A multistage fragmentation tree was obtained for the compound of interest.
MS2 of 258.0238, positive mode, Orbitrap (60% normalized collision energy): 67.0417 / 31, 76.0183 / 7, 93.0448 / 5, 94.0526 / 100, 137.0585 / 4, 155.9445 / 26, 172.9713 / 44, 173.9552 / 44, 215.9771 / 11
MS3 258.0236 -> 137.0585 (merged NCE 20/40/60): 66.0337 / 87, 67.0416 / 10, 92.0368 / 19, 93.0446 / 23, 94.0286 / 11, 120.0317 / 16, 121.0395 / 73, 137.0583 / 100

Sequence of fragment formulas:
C9H13BrN3O+ -(C3H6Br)-> C6H7N3O+
Adduct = [M+H]+
Formula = C9H12BrN3O
Smiles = CC(C)NC(=O)c1cc(N)ncc1Br
